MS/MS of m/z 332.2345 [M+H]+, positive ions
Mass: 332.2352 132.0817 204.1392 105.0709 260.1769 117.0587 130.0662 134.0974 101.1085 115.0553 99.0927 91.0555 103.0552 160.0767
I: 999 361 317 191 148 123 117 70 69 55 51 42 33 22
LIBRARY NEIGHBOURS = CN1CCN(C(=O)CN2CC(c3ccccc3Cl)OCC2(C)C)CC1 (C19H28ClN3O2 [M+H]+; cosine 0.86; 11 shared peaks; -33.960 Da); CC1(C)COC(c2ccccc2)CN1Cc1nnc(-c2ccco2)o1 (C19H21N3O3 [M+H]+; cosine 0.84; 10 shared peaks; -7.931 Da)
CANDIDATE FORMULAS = C18H34ClNO2 (-1.8 ppm), C19H29N3O2 (+3.8 ppm), C9H27F2N9O2 (+5.0 ppm), C14H27F2N7 (-7.2 ppm), C12H26FN9O (+8.4 ppm); 13 CHNOPSFCl formulas within 10 ppm
FORMULA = C19H29N3O2
FRAGMENTS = 260.1769 C15H22N3O+, 204.1392 C13H18NO+, 132.0817 C9H10N+, 117.0587 C8H7N+, 105.0709 C8H9+
DIAGNOSTIC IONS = 91.0555 = benzyl/tropylium
SMILES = CN1CCN(C(=O)CN2CC(c3ccccc3)OCC2(C)C)CC1
INSTRUMENT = Bruker timsTOF Pro 2
COLLISION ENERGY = 20/40/60 eV combined
